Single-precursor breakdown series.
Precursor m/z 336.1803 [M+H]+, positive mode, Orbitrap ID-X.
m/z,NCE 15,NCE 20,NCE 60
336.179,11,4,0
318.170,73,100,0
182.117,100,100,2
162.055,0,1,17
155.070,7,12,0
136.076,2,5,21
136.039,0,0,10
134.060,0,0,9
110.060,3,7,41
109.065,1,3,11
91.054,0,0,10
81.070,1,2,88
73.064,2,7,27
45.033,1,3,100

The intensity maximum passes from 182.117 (C10H16NO2+) at low energy to 45.033 (C2H5O+) at high energy.
Formula	C18H25NO5
Smiles	CCOCCOc1cccc(NC(=O)C2CCCCC2C(=O)O)c1
